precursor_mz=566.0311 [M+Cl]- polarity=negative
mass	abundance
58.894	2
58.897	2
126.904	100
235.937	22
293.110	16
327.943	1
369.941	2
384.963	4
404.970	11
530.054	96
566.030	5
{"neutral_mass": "531.0631", "formula": "C21H21F3IN3O2", "neutral_losses": "ClH (hydrogen chloride) to 530.054", "diagnostic_ions": "126.904 = iodide", "groups": "amide; alcohol; secondary amine; aniline nitrogen; benzene ring; piperidine; aryl fluoride", "smiles": "O=C(c1ccc(F)c(F)c1Nc1ccc(I)cc1F)N1CC(O)(C2CCCCN2)C1", "name": "Cobimetinib", "instrument": "Orbitrap ID-X", "collision_energy": "NCE 15/20/60 merged"}
